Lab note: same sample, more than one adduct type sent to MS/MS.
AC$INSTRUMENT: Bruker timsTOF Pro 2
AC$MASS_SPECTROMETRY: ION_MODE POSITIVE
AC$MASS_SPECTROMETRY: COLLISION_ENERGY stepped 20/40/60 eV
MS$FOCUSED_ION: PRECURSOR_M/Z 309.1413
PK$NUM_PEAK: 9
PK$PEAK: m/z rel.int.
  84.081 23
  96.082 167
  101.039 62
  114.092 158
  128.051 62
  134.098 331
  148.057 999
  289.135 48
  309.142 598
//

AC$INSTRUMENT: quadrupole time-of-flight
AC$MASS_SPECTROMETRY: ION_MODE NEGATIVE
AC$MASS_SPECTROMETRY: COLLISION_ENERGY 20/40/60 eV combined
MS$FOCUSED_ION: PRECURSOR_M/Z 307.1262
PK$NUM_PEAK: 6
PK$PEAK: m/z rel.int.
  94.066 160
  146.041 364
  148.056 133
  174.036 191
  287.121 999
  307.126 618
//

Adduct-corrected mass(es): 308.1340 from 309.1413 as [M+H]+, 308.1335 from 307.1262 as [M-H]-.
formula: C16H18F2N2O2
fragments: from the [M+H]+ precursor, 134.098 C6H13FNO+, 128.051 C6H7FNO+, 114.092 C6H12NO+, 101.039 C8H5+, 96.082 C6H10N+
smiles: O=C(Cc1c[nH]c2cc(F)ccc12)N1CCCC(F)(CO)C1
